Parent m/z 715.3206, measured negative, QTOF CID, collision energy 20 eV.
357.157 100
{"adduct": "[2M-H]-", "formula": "C18H22N4O4", "fragments": "357.157 C18H21N4O4-"}
